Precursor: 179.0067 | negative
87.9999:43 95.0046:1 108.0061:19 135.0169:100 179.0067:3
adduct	[M-H]-
formula	C5H3F3N2O2
fragments	135.0169 C4H2F3N2-
smiles	O=C(O)c1[nH]ncc1C(F)(F)F
instrument	Orbitrap ID-X
collision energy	NCE 15/20/60 merged
